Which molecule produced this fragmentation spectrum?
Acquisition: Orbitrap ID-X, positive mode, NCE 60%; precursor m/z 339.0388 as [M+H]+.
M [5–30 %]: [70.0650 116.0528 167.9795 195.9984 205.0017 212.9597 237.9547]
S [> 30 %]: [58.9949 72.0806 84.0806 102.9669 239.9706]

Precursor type [M+H]+; M(neutral) = 339.0388 - 1.0073 = 338.0315 Da.
Searched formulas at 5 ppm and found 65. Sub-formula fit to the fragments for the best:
C15H15ClN2OS2 +0.3 ppm, 100%
C14H15N2O2PS2 +0.8 ppm, 100%
C10H12F2N4O3S2 -1.1 ppm, 100%
C13H11FN4O2S2 +2.3 ppm, 94%
C11H16FN2O3PS2 -2.6 ppm, 97%
Candidates C15H15ClN2OS2 and C14H15N2O2PS2 explain the spectrum equally; C15H15ClN2OS2 is correct (+0.3 ppm, RDBE 9).
Fragment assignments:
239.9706 C10H7ClNS2+, loss of C5H9NO
195.9984 C9H7ClNS+, loss of C6H9NOS
84.0806 C5H10N+, loss of C10H6ClNOS2
72.0806 C4H10N+, loss of C11H6ClNOS2
58.9949 C2H3S+, loss of C13H13ClN2OS
These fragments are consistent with 2-[4-(4-Chloro-phenyl)-thiazol-2-ylsulfanyl]-1-(pyrrolidin-1-yl)-ethanone, C15H15ClN2OS2 (C(=O)(CSc1nc(-c2ccc(Cl)cc2)cs1)N1CCCC1).
